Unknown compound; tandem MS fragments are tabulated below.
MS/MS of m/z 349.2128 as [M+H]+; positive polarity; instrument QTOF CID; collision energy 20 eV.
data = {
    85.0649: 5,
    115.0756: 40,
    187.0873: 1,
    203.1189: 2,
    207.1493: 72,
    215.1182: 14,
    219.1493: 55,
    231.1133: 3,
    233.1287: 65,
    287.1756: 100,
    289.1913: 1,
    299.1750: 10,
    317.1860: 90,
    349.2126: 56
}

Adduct [M+H]+ -> M = 349.2128 - 1.0073 = 348.2055 Da
Filtering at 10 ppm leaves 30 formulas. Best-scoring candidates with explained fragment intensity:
C19H28N2O4 +1.8 ppm, 97%
C9H26F2N8O4 +2.9 ppm, 73%
C12H25FN8O3 +6.2 ppm, 77%
Consensus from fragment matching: C19H28N2O4 (+1.8 ppm error, RDBE 7).
Here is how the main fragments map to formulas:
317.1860 C18H25N2O3+, loss of methanol (CH4O)
299.1750 C18H23N2O2+, loss of CH6O2
287.1756 C17H23N2O2+, loss of C2H6O2
233.1287 C13H17N2O2+, loss of C6H12O2
219.1493 C13H19N2O+, loss of C6H10O3
215.1182 C13H15N2O+, loss of C6H14O3
207.1493 C12H19N2O+, loss of C7H10O3
115.0756 C6H11O2+, loss of C13H18N2O2
85.0649 C5H9O+, loss of C14H20N2O3
The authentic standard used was N-[5-(2,2-dimethylpropanamido)-2-methylphenyl]-4-methoxyoxane-4-carboxamide, C19H28N2O4, SMILES COC1(C(=O)Nc2cc(NC(=O)C(C)(C)C)ccc2C)CCOCC1.
Isomers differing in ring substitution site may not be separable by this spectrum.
